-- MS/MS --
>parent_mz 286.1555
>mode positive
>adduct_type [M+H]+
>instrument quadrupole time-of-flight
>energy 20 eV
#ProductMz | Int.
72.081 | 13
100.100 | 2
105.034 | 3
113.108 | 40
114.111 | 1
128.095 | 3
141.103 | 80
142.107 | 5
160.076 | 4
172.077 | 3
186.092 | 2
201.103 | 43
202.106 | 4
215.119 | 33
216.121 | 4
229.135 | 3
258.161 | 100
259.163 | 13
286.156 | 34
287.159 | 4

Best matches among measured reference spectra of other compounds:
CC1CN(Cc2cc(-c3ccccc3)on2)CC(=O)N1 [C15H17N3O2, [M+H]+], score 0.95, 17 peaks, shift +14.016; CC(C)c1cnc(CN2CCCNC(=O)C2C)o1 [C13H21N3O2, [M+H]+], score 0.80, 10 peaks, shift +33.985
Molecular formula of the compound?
C16H19N3O2
Assigned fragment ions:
258.161 C15H20N3O+; 215.119 C13H15N2O+; 201.103 C12H13N2O+; 160.076 C10H10NO+; 141.103 C7H13N2O+; 113.108 C6H13N2+; 72.081 C4H10N+
Assigned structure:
CC1CN(Cc2cc(-c3ccccc3)on2)CC(=O)N1C
Give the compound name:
1,6-dimethyl-4-[(5-phenyl-1,2-oxazol-3-yl)methyl]piperazin-2-one
